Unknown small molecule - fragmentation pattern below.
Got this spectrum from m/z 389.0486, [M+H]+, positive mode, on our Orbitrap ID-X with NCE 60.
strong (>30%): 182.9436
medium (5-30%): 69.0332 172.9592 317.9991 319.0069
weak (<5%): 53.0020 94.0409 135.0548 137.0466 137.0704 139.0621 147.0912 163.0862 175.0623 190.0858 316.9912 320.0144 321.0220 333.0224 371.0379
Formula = C18H17BrN2O3
Smiles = COc1cc(NC(=O)c2cccc(Br)c2)ccc1N1CCCC1=O
